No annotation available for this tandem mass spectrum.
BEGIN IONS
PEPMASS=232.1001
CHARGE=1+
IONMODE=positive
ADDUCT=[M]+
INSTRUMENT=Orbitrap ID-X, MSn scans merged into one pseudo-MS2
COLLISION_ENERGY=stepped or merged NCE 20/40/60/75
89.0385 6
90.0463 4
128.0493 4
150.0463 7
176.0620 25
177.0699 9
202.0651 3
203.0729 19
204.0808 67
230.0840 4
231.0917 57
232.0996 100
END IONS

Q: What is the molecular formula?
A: C16H12N2
Q: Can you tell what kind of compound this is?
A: Indoles and derivatives
Q: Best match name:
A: 1H,1'H-3,3'-biindole
Q: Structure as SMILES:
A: c1[nH]c2ccccc2c1-c1c[nH]c2ccccc12
